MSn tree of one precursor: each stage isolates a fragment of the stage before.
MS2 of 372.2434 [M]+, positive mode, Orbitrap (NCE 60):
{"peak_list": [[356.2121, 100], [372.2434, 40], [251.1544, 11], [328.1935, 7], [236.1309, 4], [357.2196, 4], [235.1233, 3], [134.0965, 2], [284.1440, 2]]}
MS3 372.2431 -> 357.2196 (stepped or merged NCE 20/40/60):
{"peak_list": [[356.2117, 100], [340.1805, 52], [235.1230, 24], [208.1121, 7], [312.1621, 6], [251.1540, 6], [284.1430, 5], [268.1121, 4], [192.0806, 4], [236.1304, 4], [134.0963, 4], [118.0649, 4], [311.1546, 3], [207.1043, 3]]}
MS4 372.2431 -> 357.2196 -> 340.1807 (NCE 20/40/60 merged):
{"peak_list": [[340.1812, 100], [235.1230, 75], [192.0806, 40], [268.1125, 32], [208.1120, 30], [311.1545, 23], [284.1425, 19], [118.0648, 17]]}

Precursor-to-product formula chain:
C25H30N3+ -(CH3)-> C24H27N3+ -(CH5)-> C23H22N3+
{"formula": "C25H30N3+", "name": "Gentian violet cation", "smiles": "C(=C1C=CC(=[N+](C)C)C=C1)(c1ccc(N(C)C)cc1)c1ccc(N(C)C)cc1"}
